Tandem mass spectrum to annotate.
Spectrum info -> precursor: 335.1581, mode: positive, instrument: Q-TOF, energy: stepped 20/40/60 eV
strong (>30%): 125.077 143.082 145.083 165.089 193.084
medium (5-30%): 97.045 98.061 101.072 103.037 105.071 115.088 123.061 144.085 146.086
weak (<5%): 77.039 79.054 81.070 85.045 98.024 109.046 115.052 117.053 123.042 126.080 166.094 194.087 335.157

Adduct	[M+H]+
Formula	C15H21F3N2O3
Smiles	CCN(C(=O)CC1CCC(C(F)(F)F)CC1)C1CC(=O)NC1=O
